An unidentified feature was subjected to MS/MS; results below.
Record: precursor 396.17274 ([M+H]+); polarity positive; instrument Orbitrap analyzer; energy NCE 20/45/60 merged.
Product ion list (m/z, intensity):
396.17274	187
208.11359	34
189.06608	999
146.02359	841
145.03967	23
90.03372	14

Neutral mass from [M+H]+: 396.17274 - 1.0073 = 395.1655 Da.
We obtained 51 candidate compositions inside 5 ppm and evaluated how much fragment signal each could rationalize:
C19H23F2N3O4 -0.5 ppm, 100%
C22H22FN3O3 +2.4 ppm, 100%
C14H27ClFN7OS -4.0 ppm, 99%
In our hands C22H22FN3O3 and C19H23F2N3O4 covered the product ions equally; we went with C22H22FN3O3 (+2.4 ppm, RDBE 13).
MS2 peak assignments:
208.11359 C12H15FNO+, loss of C10H8N2O2
189.06608 C10H9N2O2+, loss of C12H14FNO
146.02359 C8H4NO2+, loss of C14H19FN2O
Parts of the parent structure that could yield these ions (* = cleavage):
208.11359 *N1CCC(C(=O)c2ccc(F)cc2)CC1
189.06608 *CCn1c(=O)[nH]c2ccccc2c1=O
Record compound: Ketanserin [C22H22FN3O3] O=C(c1ccc(F)cc1)C1CCN(CCn2c(=O)[nH]c3ccccc3c2=O)CC1
